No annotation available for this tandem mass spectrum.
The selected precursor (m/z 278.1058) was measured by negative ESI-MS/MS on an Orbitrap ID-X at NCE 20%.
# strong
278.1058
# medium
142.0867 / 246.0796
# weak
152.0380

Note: [M-H]- assumed; M = 278.1058 + 1.0073 = 279.1131 Da.
Of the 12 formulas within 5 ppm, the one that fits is C11H21NO5S (-3.5 ppm, RDBE 2).
Product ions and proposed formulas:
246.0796 C10H16NO4S-, loss of methanol (CH4O)
142.0867 C7H12NO2-, loss of C4H8O3S
Confirmed: C1(C(=O)O)CCC(NS(=O)(=O)C(C)COC)CC1 (C11H21NO5S).
